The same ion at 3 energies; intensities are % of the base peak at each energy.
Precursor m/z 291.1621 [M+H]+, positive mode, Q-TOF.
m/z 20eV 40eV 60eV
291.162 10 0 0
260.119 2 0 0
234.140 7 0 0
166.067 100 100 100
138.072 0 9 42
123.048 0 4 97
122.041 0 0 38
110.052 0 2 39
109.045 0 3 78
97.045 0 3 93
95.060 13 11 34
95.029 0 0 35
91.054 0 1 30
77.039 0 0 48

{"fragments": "166.067 C9H9FNO+; 138.072 C8H9FN+; 123.048 C7H6FN+; 122.041 C7H5FN+; 109.045 C7H6F+; 97.045 C6H6F+; 95.060 C5H7N2+; 95.029 C6H4F+", "formula": "C15H19FN4O", "smiles": "c1(CN(C)C(=O)c2ccc(N(C)C)cc2F)nccn1C", "name": "4-(dimethylamino)-2-fluoro-N-methyl-N-[(1-methyl-1H-imidazol-2-yl)methyl]benzamide"}
